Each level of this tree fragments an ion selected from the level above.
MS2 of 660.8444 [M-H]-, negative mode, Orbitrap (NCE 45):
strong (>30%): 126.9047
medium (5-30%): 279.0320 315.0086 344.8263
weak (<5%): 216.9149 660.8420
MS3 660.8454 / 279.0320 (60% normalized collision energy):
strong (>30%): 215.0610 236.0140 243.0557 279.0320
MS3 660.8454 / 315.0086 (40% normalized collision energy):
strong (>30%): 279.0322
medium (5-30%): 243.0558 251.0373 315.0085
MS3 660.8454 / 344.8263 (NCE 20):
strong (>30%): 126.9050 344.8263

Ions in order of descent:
C22H13Cl2I2N2O2-, minus C6H5ClI2O gives C16H8ClN2O-
C22H13Cl2I2N2O2-, minus C6H4I2O gives C16H9Cl2N2O-
C22H13Cl2I2N2O2-, minus C16H10Cl2N2O gives C6H3I2O-
Give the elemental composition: C22H14Cl2I2N2O2
Likely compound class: Benzenoids > Benzene and substituted derivatives > Diphenylacetonitriles
Predicted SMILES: c1(Cl)cc(NC(=O)c2cc(I)cc(I)c2O)c(C)cc1C(C#N)c1ccc(Cl)cc1
Substance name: Closantel
